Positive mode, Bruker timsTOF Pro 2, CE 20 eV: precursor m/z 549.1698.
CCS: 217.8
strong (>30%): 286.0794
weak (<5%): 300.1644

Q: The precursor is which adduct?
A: [2M+Na]+
Q: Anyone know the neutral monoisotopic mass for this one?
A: 263.0906
Q: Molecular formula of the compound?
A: C12H13N3O4
Q: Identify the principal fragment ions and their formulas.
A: 286.0794 C12H13N3NaO4+
